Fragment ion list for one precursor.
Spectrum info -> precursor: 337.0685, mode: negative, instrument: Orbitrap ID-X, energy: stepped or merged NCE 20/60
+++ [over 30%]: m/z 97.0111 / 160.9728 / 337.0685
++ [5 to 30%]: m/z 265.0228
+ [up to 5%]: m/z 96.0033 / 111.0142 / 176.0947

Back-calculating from [M-H]-, 337.0685 + 1.0073 yields a neutral mass of 338.0758 Da.
5 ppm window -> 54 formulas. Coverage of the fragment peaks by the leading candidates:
C15H18N2O3S2 -0.3 ppm, 100%
C10H19ClN6OS2 +2.2 ppm, 100%
C9H19N6O2PS2 +2.7 ppm, 100%
Tied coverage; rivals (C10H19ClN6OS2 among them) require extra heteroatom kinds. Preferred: C15H18N2O3S2, -0.3 ppm, RDBE 8.
Reading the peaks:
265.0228 C12H11NO2S2-, loss of C3H6NO
160.9728 C5H5O2S2-, loss of C10H12N2O
111.0142 C5H5NS-, loss of C10H12NO3S
97.0111 C5H5S-, loss of C10H12N2O3S
Which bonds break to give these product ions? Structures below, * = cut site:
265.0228 *Cc1ccc(NS(=O)(=O)c2ccc(C)s2)cc1
160.9728 *S(=O)(=O)c1ccc(C)s1
97.0111 *c1ccc(C)s1
What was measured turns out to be c1(NS(=O)(=O)c2ccc(C)s2)ccc(CC(=O)N(C)C)cc1, i.e. C15H18N2O3S2.
